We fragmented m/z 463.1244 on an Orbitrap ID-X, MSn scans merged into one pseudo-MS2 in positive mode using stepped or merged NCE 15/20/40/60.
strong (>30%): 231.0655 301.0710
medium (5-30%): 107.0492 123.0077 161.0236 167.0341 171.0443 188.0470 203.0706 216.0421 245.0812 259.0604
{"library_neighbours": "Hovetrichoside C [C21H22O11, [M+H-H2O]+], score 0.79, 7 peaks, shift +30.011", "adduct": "[M+H]+", "candidate_formulas": "C23H18N4O7 (-0.9 ppm), C18H19ClN8O5 (+0.9 ppm), C29H16F2N2O2 (-1.9 ppm), C22H22O11 (+2.0 ppm); 185 CHNOPSFCl formulas within 5 ppm", "formula": "C22H22O11", "fragments": "301.0710 C16H13O6+; 216.0421 C12H8O4+; 167.0341 C8H7O4+", "class": "O-methylated isoflavonoids", "smiles": "COc1cc(O)c2c(=O)c(-c3ccc(O)cc3OC3OC(CO)C(O)C(O)C3O)coc2c1"}
